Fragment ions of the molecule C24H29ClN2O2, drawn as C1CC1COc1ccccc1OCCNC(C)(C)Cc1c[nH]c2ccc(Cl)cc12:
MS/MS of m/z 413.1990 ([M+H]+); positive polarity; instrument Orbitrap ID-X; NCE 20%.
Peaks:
<m_z>206.074 208.134 248.165 44.049 413.200</m_z>
<h>100 24 9 3 3</h>
<assignment>"C12H13ClN+" "C12H18NO2+" "C15H22NO2+" "C2H6N+" "C24H30ClN2O2+"</assignment>
